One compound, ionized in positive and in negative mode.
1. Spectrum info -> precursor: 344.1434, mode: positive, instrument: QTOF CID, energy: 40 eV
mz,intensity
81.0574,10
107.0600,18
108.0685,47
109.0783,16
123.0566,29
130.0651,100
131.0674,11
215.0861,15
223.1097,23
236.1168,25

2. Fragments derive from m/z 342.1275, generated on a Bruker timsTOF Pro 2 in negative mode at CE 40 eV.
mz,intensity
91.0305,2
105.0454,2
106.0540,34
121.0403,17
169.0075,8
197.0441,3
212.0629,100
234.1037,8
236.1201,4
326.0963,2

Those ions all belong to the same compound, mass 343.1361 from 344.1434 as [M+H]+; 343.1348 from 342.1275 as [M-H]-.
Which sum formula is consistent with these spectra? C18H21N3O2S. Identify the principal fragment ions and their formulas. from the [M-H]- precursor, 236.1201 C15H14N3-, 234.1037 C15H12N3-, 169.0075 C6H5N2O2S-, 106.0540 C6H6N2-. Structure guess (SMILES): CCCS(=O)(=O)Nc1cccc(NC(C)c2cccc(C#N)c2)c1.
